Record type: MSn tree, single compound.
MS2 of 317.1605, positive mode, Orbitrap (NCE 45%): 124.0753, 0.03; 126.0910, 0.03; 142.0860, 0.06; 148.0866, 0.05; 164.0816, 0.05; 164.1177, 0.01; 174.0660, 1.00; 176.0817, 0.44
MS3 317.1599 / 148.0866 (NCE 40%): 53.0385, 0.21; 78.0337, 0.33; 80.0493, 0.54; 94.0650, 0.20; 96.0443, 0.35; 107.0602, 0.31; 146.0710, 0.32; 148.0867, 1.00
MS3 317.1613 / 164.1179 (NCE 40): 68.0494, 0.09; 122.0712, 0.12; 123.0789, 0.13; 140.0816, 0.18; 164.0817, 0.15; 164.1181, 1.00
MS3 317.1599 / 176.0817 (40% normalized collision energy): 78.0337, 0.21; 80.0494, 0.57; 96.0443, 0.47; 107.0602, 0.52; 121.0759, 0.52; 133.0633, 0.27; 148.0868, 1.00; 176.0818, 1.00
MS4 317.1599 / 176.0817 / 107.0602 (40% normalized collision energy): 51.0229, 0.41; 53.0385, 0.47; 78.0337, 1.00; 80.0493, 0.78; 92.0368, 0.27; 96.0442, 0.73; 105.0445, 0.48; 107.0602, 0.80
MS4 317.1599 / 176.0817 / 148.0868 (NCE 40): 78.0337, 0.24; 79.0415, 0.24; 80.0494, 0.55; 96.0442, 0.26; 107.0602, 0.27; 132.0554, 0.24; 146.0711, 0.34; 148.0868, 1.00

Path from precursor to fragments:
C16H21N4O3+, minus C8H11NO3 gives C8H10N3+
C16H21N4O3+, minus C7H11NO2 gives C9H10N3O+, minus CO gives C8H10N3+
Question: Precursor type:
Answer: [M+H]+
Question: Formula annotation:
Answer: C16H20N4O3
Question: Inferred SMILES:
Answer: Cc1nn(C)c2ncc(C(=O)N3CCCC(CC(=O)O)C3)cc12
